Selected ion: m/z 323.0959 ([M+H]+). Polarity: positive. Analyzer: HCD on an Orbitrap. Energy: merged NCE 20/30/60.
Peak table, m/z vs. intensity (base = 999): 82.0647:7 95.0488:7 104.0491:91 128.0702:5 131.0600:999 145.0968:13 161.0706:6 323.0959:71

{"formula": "C17H14N4OS", "fragments": "131.0600 C8H7N2+", "groups": "thioether, benzene ring, imidazole, pyrimidine", "smiles": "c12ccccc1[nH]c(CSc1nc(=O)c3ccccc3n1C)n2", "name": "2-[(1H-Benzimidazol-2-ylmethyl)sulfanyl]-1-methyl-4(1H)-quinazolinone"}
